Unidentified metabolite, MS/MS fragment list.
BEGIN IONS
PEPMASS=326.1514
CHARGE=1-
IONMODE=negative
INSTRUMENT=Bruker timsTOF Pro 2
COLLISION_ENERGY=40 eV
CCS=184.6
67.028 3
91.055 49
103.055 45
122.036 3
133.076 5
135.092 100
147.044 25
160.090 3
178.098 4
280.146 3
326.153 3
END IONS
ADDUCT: [M-H]-
FORMULA: C18H21N3O3
SMILES: O=C(NC(Cc1ccccc1)C(=O)O)c1ccn(C2CCCC2)n1
